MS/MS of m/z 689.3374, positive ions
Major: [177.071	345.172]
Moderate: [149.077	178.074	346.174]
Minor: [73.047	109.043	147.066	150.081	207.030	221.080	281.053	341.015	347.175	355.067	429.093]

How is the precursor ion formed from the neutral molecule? [2M+H]+
Which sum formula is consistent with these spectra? C18H21FN4O2
What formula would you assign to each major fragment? 345.172 C18H22FN4O2+, 177.071 C11H10FO+, 147.066 C7H7N4+
What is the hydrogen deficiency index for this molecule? 10
Best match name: 5-(1-{1-[(2-fluorophenyl)methyl]cyclopropanecarbonyl}piperidin-3-yl)-2,3-dihydro-1H-1,2,4-triazol-3-one
Deduced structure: C1C(c2nc(=O)[nH][nH]2)CCCN1C(=O)C1(Cc2ccccc2F)CC1
MS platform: Bruker timsTOF Pro 2
CE: 20/40/60 eV combined
CCS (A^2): 240.3
